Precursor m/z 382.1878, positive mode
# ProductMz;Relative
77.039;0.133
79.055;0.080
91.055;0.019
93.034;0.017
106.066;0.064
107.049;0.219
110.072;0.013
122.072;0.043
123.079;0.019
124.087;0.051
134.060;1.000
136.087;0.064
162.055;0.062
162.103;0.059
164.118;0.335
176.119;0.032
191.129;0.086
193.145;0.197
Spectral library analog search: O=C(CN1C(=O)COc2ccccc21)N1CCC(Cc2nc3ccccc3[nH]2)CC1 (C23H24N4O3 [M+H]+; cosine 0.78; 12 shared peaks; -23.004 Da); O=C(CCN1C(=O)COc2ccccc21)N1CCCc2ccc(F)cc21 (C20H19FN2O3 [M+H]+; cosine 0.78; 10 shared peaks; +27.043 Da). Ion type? [M+H]+. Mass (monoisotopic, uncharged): 381.1801. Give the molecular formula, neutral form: C20H23N5O3. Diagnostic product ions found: 77.039 = phenyl. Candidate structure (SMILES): O=C(CN1C(=O)COc2ccccc21)N1CCCC(c2n[nH]c(C3CC3)n2)C1. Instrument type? Bruker timsTOF Pro 2. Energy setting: 60 eV. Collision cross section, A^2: 185.4.
